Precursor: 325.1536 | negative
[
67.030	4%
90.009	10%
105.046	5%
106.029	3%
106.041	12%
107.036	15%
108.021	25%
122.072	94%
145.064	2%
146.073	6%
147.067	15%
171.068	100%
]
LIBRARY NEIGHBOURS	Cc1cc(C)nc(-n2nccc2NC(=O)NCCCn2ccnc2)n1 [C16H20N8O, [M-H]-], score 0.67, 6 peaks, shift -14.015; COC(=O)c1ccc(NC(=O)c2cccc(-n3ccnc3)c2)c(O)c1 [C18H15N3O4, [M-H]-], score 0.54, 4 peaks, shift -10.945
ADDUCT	[M-H]-
FORMULA	C15H18N8O
FRAGMENTS	171.068 C9H7N4-; 122.072 C6H8N3-; 108.021 C4H2N3O-
NAME	3-[1-(4,6-dimethylpyrimidin-2-yl)-1H-pyrazol-5-yl]-1-[2-(1H-pyrazol-1-yl)ethyl]urea
SMILES	Cc1cc(C)nc(-n2nccc2NC(=O)NCCn2cccn2)n1
INSTRUMENT	Bruker timsTOF Pro 2
COLLISION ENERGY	60 eV
CCS	180.7
